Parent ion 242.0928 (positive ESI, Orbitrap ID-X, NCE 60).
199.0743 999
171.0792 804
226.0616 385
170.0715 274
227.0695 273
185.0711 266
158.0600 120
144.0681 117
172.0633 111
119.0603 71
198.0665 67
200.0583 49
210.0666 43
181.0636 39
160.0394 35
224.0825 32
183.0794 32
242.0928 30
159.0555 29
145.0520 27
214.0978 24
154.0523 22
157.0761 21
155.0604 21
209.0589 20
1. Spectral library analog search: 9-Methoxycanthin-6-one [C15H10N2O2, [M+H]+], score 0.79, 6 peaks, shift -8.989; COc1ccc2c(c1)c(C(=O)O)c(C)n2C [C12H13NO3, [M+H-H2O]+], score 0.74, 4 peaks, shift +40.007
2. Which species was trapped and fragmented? [M+H]+
3. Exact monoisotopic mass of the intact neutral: 241.0851
4. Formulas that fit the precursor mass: C13H11N3O2 (+1.6 ppm), C8H14F3N3S (-2.2 ppm), C7H17Cl2N5 (-2.4 ppm); 6 CHNOPSFCl formulas within 5 ppm
5. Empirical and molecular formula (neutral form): C13H11N3O2
6. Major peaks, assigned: 227.0695 C12H9N3O2+, 226.0616 C12H8N3O2+, 210.0666 C12H8N3O+, 198.0665 C11H8N3O+, 185.0711 C11H9N2O+, 171.0792 C10H9N3+, 170.0715 C10H8N3+, 158.0600 C10H8NO+
7. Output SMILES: COc1ccc2c(c1)C(=Cc1cnc[nH]1)C(=O)N2
